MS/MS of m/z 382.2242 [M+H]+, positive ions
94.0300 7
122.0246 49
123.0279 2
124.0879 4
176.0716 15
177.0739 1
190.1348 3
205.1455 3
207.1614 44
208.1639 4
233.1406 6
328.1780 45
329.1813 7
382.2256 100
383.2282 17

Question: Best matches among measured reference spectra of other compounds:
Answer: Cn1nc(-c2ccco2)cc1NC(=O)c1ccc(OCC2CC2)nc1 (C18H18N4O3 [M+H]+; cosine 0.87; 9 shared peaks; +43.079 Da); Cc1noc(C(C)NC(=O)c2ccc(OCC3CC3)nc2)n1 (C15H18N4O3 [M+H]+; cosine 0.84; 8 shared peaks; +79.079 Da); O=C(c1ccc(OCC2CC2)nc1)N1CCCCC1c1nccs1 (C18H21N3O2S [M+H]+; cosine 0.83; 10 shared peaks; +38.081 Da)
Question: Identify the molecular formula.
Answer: C21H27N5O2
Question: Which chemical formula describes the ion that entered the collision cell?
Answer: C21H28N5O2+
Question: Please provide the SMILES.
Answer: O=C(c1ccc(OCC2CC2)nc1)N1CCC(c2nnc3n2CCCC3)CC1
Question: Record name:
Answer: 2-(cyclopropylmethoxy)-5-(4-{5H,6H,7H,8H-[1,2,4]triazolo[4,3-a]pyridin-3-yl}piperidine-1-carbonyl)pyridine
Question: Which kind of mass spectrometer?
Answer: Bruker timsTOF Pro 2
Question: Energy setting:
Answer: 20/40/60 eV combined
Question: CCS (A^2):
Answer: 201.7
